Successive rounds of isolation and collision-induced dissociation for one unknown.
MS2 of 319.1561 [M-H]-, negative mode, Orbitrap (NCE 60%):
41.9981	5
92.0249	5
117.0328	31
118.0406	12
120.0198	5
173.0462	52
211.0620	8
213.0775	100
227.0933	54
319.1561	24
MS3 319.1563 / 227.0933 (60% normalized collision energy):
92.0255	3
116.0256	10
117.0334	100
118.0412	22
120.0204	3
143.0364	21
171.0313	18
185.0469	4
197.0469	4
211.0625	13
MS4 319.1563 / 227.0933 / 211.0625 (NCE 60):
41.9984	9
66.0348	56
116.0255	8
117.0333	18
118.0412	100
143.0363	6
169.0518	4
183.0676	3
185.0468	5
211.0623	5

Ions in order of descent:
C19H19N4O-, minus C7H8 gives C12H11N4O-, minus CH4 gives C11H7N4O-
Molecular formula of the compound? C19H20N4O
Name: 1-{3H-imidazo[4,5-b]pyridine-6-carbonyl}-3-methyl-4-phenylpiperidine
Enter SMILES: CC1CN(C(=O)c2cnc3nc[nH]c3c2)CCC1c1ccccc1
